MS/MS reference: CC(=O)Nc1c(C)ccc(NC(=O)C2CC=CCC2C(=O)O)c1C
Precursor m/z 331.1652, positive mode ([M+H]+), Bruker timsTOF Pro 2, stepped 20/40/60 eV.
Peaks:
mz,intensity
120.081,38
135.093,32
137.108,16
163.087,56
179.118,70
205.098,42
285.160,27
313.155,100
